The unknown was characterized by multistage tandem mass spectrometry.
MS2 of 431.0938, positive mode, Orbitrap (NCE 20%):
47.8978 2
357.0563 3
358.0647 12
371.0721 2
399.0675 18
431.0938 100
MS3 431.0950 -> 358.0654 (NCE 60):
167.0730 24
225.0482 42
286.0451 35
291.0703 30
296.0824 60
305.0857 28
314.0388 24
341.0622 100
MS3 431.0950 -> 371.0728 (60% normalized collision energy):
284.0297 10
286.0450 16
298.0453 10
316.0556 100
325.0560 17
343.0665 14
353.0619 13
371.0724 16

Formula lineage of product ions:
C20H20ClN4O3S+ -(ClH8NO)-> C20H12N3O2S+
C20H20ClN4O3S+ -(C2H4O2)-> C18H16ClN4OS+
Question: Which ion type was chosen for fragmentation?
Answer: [M+H]+
Question: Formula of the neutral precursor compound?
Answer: C20H19ClN4O3S
Question: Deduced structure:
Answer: c1cc(C2=NC(CC(=O)OC)c3nnc(C)n3-c3sc(CO)c(C)c32)ccc1Cl
